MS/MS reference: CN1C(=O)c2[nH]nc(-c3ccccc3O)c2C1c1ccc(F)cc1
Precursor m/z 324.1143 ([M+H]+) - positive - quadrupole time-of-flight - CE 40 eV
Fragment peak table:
295.0888 [100] (C17H12FN2O2+)
250.0686 [61] (C16H9FNO+)
267.0927 [35] (C16H12FN2O+)
278.0854 [35] (C17H11FN2O+)
123.0248 [30]
249.0770 [26]
294.0802 [24] (C17H11FN2O2+)
176.0512 [24]
275.0822 [22] (C17H11N2O2+)
202.0571 [16]
278.0617 [15] (C17H9FNO2+)
222.0723 [14]
265.0759 [14] (C16H10FN2O+)
277.0775 [13] (C17H10FN2O+)
266.0852 [13] (C16H11FN2O+)
171.0563 [13]
120.0453 [13]
138.0719 [12] (C8H9FN+)
Ion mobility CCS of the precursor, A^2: 171.7
